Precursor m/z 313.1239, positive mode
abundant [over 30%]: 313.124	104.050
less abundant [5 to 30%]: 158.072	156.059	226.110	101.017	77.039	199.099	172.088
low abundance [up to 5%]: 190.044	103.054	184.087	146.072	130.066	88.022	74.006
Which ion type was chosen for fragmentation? [M+H]+. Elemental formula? C15H16N6S. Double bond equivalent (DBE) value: 11. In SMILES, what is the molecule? CCc1nsc(N2CCn3c(nnc3-c3ccccc3)C2)n1. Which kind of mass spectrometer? Bruker timsTOF Pro 2. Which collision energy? 20/40/60 eV combined. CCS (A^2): 176.0.
